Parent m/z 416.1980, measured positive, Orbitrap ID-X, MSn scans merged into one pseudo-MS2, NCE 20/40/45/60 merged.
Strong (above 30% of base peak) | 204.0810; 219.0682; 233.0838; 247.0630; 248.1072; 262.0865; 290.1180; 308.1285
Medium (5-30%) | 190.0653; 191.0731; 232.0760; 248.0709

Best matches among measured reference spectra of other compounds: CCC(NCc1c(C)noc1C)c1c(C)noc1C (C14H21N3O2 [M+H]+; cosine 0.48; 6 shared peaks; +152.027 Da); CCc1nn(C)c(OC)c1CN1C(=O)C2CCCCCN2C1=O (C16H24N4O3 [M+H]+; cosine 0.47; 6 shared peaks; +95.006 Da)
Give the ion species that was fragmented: [M+H]+
MolecularFormula: C25H25N3O3
Give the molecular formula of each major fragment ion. 308.1285 C19H18NO3+; 290.1180 C19H16NO2+; 262.0865 C17H12NO2+; 248.1072 C17H14NO+; 248.0709 C16H10NO2+; 233.0838 C16H11NO+; 232.0760 C16H10NO+
Functional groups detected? phenol, methoxy, benzene ring, pyridine
Proposed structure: Cc1ccnc(NC(c2ccc(OC)c(OCC)c2)c2ccc3cccnc3c2O)c1
